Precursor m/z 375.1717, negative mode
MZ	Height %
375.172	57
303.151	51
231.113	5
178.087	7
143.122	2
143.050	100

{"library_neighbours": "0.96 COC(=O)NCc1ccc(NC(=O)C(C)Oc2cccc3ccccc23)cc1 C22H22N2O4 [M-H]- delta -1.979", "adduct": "[M-H]-", "candidate_formulas": "C23H24N2O3 (+0.8 ppm), C20H28ClF3O (+2.4 ppm), C14H30ClFN2O6 (+3.5 ppm), C14H29N6O2PS (-5.5 ppm), C21H21FN6 (-5.8 ppm); 79 CHNOPSFCl formulas within 10 ppm", "formula": "C23H24N2O3", "smiles": "CC(Oc1cccc2ccccc12)C(=O)Nc1ccc(CC(=O)N(C)C)cc1", "instrument": "Bruker timsTOF Pro 2", "collision_energy": "20 eV", "ccs": "204.2"}
